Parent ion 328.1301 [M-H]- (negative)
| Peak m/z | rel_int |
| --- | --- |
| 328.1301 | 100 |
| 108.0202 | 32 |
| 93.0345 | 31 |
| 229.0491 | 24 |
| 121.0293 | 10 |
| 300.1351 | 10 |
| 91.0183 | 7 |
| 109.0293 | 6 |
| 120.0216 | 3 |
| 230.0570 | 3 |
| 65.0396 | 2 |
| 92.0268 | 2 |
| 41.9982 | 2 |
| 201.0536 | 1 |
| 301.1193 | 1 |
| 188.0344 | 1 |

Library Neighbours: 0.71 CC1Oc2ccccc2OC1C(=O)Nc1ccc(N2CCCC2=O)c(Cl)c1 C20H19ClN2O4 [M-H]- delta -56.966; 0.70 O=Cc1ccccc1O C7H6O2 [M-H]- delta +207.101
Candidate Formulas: C15H21F2N3OS (+0.1 ppm), C17H19N3O4 (-0.5 ppm), C13H23F3NO3P (+1.9 ppm), C10H16FN9O3 (+4.1 ppm); 24 CHNOPSFCl formulas within 5 ppm
Formula: C17H19N3O4
Fragments: 300.1351 C16H18N3O3-; 121.0293 C7H5O2-; 108.0202 C4H2N3O-; 93.0345 C6H5O-; 91.0183 C6H3O-
Groups: amide, benzene ring, pyrazole
Smiles: O=C(Nc1cnn(CC2CCOCC2)c1)c1ccc2c(c1)OCO2
Instrument: Orbitrap ID-X, MSn scans merged into one pseudo-MS2
Collision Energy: NCE 20/40/45/60 merged
